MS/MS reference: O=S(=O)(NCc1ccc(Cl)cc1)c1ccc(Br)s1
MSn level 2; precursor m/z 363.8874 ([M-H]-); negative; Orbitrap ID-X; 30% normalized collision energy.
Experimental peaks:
63.962, 2 [O2S-]
64.970, 47 [HO2S-]
78.918, 12 [Br-]
80.980, 68 [C4HS-]
94.983, 6
160.906, 4 [C4H2BrS-]
201.973, 4 [C7H5ClNO2S-]
283.960, 100 [C11H7ClNO2S2-]
363.886, 32 [C11H8BrClNO2S2-]
